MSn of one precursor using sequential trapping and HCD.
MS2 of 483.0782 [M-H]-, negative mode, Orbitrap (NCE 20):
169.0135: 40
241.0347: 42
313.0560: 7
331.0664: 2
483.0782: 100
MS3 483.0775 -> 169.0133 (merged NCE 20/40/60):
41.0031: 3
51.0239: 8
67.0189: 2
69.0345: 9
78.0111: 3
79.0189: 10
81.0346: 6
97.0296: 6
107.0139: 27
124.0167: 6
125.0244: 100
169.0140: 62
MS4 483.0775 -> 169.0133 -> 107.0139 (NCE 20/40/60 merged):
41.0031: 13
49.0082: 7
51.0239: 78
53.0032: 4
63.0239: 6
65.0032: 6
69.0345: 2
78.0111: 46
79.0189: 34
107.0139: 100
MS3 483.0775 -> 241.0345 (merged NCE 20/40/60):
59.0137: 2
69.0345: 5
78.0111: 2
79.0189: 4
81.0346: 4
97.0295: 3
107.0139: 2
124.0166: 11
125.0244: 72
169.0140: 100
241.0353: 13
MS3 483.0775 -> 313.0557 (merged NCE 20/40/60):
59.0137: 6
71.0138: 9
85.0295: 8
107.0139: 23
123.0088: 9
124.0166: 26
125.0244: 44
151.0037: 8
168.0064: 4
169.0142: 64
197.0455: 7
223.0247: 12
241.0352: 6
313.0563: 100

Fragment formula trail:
C20H19O14- -(C13H14O9)-> C7H5O5- -(CH2O3)-> C6H3O2-
C20H19O14- -(C10H10O7)-> C10H9O7-
C20H19O14- -(C7H6O5)-> C13H13O9-
Which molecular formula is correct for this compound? C20H20O14. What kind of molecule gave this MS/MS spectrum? Benzenoids > Benzene and substituted derivatives. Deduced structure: c1c(C(=O)OCC2OC(O)C(O)(COC(=O)c3cc(O)c(O)c(O)c3)C2O)cc(O)c(O)c1O. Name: Hamamelitannin.
